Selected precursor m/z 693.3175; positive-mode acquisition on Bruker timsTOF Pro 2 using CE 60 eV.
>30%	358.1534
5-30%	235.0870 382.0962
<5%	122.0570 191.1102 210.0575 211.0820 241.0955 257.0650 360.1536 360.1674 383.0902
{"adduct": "[2M+Na]+", "neutral_mass": "335.1634", "formula": "C20H21N3O2", "smiles": "N#Cc1ccccc1CNc1ccccc1C(=O)N1CCCC1CO"}
